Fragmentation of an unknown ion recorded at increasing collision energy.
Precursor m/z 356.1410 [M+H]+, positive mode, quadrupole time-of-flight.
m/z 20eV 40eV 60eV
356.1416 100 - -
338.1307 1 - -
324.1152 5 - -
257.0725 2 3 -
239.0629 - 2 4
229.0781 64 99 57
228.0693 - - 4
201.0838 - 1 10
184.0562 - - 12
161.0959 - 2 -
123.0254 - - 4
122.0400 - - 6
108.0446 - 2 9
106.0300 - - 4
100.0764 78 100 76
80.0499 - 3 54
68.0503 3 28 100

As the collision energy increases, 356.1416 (C19H19FN3O3+) gives way to 68.0503 (C4H6N+) as the dominant ion.
Question: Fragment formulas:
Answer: 229.0781 C13H10FN2O+, 184.0562 C12H7FN+, 100.0764 C5H10NO+, 80.0499 C5H6N+, 68.0503 C4H6N+
Question: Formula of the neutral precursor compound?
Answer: C19H18FN3O3
Question: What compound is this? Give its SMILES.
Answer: COC1CNC(C(=O)Nc2ccc3nc(-c4ccc(F)cc4)oc3c2)C1
